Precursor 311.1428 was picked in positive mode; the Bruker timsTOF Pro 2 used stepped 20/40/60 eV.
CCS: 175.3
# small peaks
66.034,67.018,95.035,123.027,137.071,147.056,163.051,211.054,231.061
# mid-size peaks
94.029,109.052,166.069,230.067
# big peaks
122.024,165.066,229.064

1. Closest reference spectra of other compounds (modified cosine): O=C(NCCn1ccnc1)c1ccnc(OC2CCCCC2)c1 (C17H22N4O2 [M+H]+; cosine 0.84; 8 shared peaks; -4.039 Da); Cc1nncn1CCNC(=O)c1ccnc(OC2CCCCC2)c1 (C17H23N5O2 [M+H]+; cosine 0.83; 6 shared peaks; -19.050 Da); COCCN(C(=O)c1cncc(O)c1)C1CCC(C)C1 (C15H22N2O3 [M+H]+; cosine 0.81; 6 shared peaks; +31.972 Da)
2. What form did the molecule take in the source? [M+H]+
3. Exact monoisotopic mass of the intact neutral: 310.1351
4. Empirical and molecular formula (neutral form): C15H22N2O3S
5. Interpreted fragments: 229.064 C9H13N2O3S+, 165.066 C8H9N2O2+, 122.024 C6H4NO2+
6. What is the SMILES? CS(=O)CCNC(=O)c1ccnc(OC2CCCCC2)c1
7. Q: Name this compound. 2-(cyclohexyloxy)-N-(2-methanesulfinylethyl)pyridine-4-carboxamide
